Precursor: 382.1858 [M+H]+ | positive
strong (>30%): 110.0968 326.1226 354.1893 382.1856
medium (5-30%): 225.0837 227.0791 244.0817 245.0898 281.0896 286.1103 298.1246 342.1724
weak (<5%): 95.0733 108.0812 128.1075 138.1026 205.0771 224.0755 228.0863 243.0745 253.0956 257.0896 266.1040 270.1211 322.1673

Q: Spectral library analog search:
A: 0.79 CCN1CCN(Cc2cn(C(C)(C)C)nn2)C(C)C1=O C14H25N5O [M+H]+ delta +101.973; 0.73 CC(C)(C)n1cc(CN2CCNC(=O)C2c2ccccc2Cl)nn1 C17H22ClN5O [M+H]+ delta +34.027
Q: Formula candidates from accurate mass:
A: C18H22F3N5O (+2.3 ppm), C9H26ClF2N9O3 (-7.9 ppm), C17H30Cl2FN3O (+9.3 ppm); 61 CHNOPSFCl formulas within 10 ppm
Q: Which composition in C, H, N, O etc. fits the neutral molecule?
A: C18H22F3N5O
Q: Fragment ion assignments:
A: 354.1893 C17H23F3N5+; 326.1226 C14H15F3N5O+; 245.0898 C11H12F3N2O+
Q: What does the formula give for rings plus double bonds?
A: 9
Q: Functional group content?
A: lactam; tertiary amine; benzene ring; piperazine; trifluoromethyl
Q: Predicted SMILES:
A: CC(C)(C)n1cc(CN2CCNC(=O)C2c2ccccc2C(F)(F)F)nn1
Q: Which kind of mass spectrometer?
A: Bruker timsTOF Pro 2
Q: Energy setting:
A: 20 eV
Q: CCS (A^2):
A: 186.8
